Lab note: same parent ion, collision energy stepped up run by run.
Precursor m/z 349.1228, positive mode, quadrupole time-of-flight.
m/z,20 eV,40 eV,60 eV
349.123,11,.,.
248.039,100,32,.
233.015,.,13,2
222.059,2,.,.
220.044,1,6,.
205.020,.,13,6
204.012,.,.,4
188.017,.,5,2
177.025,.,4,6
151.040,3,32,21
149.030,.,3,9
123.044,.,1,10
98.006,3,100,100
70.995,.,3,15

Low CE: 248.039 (C12H10NO3S+) most intense. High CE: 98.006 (C4H4NS+) most intense.
Q: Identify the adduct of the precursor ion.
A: [M+H]+
Q: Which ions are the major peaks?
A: 248.039 C12H10NO3S+; 205.020 C10H7NO2S+; 151.040 C8H7O3+; 98.006 C4H4NS+
Q: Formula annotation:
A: C17H20N2O4S
Q: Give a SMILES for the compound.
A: C(Oc1ccc(C(=O)NCC2CCCO2)cc1OC)c1cscn1
